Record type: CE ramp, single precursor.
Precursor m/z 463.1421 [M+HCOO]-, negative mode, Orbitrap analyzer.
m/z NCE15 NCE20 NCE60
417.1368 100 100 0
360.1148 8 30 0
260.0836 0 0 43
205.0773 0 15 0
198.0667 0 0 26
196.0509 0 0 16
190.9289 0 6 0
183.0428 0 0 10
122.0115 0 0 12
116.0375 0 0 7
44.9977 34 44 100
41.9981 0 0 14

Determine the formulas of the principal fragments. 417.1368 C23H18FN4O3-; 260.0836 C13H11FN3O2-; 198.0667 C11H8N3O-; 196.0509 C11H6N3O-; 41.9981 CNO-. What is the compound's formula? C23H19FN4O3. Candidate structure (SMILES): C1(=O)CC(c2nc(-c3cccc(C(=O)NCC#C)c3)no2)C(c2ccc(F)cc2)N1C.
